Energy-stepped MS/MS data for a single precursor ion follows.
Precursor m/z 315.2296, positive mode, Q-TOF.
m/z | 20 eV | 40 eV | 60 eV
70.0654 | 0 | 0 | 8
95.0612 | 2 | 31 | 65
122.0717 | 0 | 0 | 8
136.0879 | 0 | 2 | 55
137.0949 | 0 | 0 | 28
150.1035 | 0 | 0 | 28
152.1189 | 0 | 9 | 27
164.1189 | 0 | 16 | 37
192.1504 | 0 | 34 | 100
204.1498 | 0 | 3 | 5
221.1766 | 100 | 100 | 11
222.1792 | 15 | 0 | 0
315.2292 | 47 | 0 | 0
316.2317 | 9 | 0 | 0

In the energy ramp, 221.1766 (C12H21N4+) starts as the base peak and 192.1504 (C11H18N3+) ends as it.
ADDUCT: [M+H]+
FRAGMENTS: 221.1766 C12H21N4+, 192.1504 C11H18N3+, 164.1189 C9H14N3+, 152.1189 C8H14N3+, 150.1035 C8H12N3+, 137.0949 C7H11N3+, 136.0879 C7H10N3+, 95.0612 C5H7N2+
FORMULA: C17H26N6
SMILES: Cc1n[nH]cc1CN1CCCC(c2nnc3n2CCCCC3)C1
